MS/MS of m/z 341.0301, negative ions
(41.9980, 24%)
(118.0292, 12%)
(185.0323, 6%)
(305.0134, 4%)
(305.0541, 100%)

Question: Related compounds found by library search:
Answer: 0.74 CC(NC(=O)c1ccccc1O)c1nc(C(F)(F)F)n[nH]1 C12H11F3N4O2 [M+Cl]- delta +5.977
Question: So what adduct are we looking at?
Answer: [M+Cl]-
Question: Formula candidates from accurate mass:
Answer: C11H16FN2O3PS (+1.2 ppm), C15H9F3N2O2 (-3.0 ppm), C8H14F4N4S2 (+3.6 ppm), C12H18O5S2 (+3.7 ppm); 38 CHNOPSFCl formulas within 5 ppm
Question: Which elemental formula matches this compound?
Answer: C15H9F3N2O2
Question: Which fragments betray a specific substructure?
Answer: 41.9980 = cyanate
Question: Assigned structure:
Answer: O=c1[nH]c2ccccc2c(=O)n1-c1cccc(C(F)(F)F)c1
Question: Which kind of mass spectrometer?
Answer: Orbitrap ID-X
Question: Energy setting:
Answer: stepped or merged NCE 15/20/60
